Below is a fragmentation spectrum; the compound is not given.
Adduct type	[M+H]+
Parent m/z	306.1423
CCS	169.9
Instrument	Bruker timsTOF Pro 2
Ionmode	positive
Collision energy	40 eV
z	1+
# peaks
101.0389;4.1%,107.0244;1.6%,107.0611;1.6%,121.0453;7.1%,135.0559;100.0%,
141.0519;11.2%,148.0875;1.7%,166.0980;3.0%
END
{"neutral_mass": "305.1340", "precursor_ion": "C16H18F2N3O+", "formula": "C16H17F2N3O", "smiles": "c12nc(C(=O)N(C)C(C)c3cc(F)ccc3F)cn1CCC2"}
